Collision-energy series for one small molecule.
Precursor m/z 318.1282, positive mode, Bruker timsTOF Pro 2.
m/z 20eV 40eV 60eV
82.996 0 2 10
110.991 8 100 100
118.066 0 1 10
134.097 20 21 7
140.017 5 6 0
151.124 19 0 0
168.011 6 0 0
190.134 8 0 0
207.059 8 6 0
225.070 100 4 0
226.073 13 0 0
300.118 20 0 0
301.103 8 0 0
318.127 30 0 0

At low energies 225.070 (C10H13N2O2S+) dominates the spectrum; 110.991 (C5H3OS+) does so at high energies.
So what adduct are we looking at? [M+H]+. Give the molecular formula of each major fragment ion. 300.118 C16H18N3OS+, 225.070 C10H13N2O2S+, 151.124 C9H15N2+, 134.097 C9H12N+, 110.991 C5H3OS+, 82.996 C4H3S+. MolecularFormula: C16H19N3O2S. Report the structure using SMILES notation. CC(CNc1ccccc1)NC(=O)CNC(=O)c1ccsc1.
